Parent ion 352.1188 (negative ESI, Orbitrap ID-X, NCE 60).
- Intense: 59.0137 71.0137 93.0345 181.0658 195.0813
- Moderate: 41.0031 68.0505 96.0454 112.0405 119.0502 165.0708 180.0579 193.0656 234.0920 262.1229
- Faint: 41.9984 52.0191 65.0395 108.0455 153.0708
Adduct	[M-H]-
Formula	C20H19NO5
Fragments	195.0813 C14H11O-, 93.0345 C6H5O-, 59.0137 C2H3O2-
Diagnostic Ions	59.0137 = acetate or sugar cross-ring ion
Class	Organoheterocyclic compounds > Benzopyrans > 1-benzopyrans
Groups	carboxylic acid, primary amine, benzene ring
Smiles	NC(CC1c2ccccc2Oc2ccccc21)(C(=O)O)C1CC1C(=O)O
